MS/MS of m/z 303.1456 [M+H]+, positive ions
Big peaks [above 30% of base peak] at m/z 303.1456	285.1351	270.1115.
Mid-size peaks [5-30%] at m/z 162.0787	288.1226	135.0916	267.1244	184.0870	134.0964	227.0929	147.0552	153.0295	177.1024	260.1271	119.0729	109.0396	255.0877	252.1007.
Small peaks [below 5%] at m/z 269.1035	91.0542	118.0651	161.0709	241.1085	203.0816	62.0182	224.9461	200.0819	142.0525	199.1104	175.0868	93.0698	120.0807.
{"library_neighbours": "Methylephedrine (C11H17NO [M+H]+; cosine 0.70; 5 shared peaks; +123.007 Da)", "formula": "C15H18N4O3", "fragments": "288.1226 C14H16N4O3+, 285.1351 C15H17N4O2+, 270.1115 C14H14N4O2+, 162.0787 C9H10N2O+, 135.0916 C8H11N2+", "smiles": "Cc1c(NC(=O)c2c(C(=O)O)cnn2C)cccc1N(C)C", "instrument": "Orbitrap ID-X, MSn scans merged into one pseudo-MS2", "collision_energy": "stepped or merged NCE 20/30/40/60"}
